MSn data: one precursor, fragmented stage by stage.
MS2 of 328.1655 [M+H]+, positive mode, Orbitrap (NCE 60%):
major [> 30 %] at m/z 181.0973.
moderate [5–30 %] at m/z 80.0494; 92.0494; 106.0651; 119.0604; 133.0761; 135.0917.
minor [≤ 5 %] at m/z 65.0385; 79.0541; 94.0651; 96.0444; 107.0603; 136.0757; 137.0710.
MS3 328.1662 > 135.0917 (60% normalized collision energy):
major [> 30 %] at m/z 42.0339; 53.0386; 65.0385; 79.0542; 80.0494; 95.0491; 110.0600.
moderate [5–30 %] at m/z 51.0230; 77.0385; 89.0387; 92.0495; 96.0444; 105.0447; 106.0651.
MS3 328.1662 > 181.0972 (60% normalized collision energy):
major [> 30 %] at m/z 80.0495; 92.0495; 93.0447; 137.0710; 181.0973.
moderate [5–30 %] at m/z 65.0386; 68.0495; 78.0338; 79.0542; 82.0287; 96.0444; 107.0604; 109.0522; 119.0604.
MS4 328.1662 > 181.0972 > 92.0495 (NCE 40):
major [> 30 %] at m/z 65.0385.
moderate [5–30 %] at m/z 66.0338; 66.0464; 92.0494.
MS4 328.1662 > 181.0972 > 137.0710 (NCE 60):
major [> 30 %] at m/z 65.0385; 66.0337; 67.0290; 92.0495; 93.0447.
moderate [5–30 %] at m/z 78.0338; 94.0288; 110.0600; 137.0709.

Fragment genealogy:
C18H22N3O3+ -(C10H11NO3)-> C8H11N2+
State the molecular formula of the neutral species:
C18H21N3O3
Connectivity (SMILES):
COc1ccc(C)cc1NC(=O)c1cc(N2CCOCC2)ccn1
